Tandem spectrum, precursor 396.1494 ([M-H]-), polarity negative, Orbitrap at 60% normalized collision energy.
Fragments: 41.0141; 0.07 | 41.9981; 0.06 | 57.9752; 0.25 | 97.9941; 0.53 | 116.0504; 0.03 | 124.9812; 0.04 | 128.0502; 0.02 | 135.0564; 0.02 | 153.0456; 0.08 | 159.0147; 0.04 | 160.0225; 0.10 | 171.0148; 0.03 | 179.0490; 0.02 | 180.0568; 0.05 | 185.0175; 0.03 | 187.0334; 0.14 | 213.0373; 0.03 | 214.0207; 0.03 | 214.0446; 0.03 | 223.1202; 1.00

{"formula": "C20H23N5O2S", "smiles": "CN(C)C(=O)N1CCC(C(=O)Nc2ncc(Cc3ccc(C#N)cc3)s2)CC1"}
